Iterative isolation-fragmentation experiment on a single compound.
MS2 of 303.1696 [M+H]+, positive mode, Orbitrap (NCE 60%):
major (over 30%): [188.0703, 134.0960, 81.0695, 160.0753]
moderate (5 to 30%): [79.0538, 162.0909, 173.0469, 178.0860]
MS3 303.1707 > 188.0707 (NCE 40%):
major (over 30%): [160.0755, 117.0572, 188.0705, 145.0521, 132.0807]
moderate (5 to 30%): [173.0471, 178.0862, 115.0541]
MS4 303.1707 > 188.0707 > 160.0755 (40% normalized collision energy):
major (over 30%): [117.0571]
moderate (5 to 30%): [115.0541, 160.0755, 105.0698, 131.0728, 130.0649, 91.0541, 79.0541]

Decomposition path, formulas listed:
C17H23N2O3+ -(C6H13NO)-> C11H10NO2+ -(CO)-> C10H10NO+
1. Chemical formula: C17H22N2O3
2. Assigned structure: CC1(C)C(=O)Nc2ccc(C(=O)NC3CCC(O)CC3)cc21
